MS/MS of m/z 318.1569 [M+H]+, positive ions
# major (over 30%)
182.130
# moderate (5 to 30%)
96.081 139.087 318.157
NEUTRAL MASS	317.1488
CANDIDATE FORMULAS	C13H24N3O4P (-2.6 ppm), C15H19N5O3 (+2.6 ppm), C11H23F3N3O2P (+5.1 ppm); 31 CHNOPSFCl formulas within 10 ppm
FORMULA	C15H19N5O3
FRAGMENTS	182.130 C9H16N3O+; 139.087 C7H11N2O+; 96.081 C6H10N+
SMILES	O=C1NCCN1C1CCN(Cc2nc(-c3ccoc3)no2)CC1
INSTRUMENT	Bruker timsTOF Pro 2
COLLISION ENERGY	20 eV
CCS	176.0
